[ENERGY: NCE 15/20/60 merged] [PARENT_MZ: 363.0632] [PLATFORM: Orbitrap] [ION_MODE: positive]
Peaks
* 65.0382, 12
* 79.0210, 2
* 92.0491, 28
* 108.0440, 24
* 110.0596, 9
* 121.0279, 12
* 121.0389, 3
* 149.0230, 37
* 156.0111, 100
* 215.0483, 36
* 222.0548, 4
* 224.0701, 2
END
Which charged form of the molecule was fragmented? [M+H]+
Q: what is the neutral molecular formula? C16H14N2O6S
What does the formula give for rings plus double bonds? 11
Present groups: carboxylic acid; amide; sulfonamide; benzene ring
Give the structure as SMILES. CC(=O)NS(=O)(=O)c1ccc(NC(=O)c2ccccc2C(=O)O)cc1
So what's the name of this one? Phthalylsulfacetamide
